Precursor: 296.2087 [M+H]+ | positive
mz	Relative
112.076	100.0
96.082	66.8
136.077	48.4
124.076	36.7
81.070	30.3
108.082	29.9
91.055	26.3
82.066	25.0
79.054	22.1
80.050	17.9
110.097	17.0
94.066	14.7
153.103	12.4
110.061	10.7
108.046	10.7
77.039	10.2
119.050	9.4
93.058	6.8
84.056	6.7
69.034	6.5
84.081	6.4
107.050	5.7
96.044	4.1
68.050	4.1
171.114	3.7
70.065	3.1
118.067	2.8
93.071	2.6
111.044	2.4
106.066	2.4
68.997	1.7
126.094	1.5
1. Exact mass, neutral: 295.2008
2. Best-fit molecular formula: C14H25N5O2
3. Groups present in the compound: amide; alcohol; tertiary amine; piperidine
4. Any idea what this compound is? 2-{3-hydroxy-1-[(5-methyl-4-propyl-4H-1,2,4-triazol-3-yl)methyl]piperidin-3-yl}acetamide
5. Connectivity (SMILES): CCCn1c(C)nnc1CN1CCCC(O)(CC(N)=O)C1
6. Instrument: Bruker timsTOF Pro 2
7. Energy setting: 60 eV
8. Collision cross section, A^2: 169.1
